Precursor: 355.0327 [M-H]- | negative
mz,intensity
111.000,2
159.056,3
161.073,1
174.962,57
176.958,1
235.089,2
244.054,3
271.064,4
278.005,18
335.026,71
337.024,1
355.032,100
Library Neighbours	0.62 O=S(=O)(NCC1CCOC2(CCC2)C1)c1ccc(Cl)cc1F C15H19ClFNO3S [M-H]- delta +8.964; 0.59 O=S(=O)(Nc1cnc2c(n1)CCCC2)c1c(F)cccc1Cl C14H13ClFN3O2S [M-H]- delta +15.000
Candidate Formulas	C15H14ClFN2O3S (+0.6 ppm), C9H15F3O9S (+3.1 ppm), C12H21Cl2F3S2 (-3.9 ppm), C11H18FN2O4PS2 (-8.4 ppm), C11H15ClF5O3P (+9.1 ppm); 159 CHNOPSFCl formulas within 10 ppm
Formula	C15H14ClFN2O3S
Fragments	335.026 C15H12ClN2O3S-, 278.005 C13H9ClNO2S-, 174.962 C6H4ClO2S-
Smiles	CNC(=O)c1cccc(CNS(=O)(=O)c2cccc(Cl)c2F)c1
Instrument	Bruker timsTOF Pro 2
Collision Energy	20 eV
Ccs	175.8
